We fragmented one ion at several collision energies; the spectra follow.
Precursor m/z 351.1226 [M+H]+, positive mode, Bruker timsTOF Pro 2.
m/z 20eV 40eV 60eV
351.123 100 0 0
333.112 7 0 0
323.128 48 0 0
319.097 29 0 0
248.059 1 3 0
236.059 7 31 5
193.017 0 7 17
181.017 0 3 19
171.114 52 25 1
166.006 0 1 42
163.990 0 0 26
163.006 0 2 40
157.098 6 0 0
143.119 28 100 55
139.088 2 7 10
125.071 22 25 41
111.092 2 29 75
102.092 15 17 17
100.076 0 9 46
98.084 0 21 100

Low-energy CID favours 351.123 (C16H20ClN4O3+), whereas high-energy CID favours 98.084 (C5H10N2+).
{"formula": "C16H19ClN4O3", "smiles": "COCCN1CCN(Cc2nc3ccc(Cl)cc3c(=O)[nH]2)CC1=O", "name": "6-chloro-2-{[4-(2-methoxyethyl)-3-oxopiperazin-1-yl]methyl}-3,4-dihydroquinazolin-4-one"}
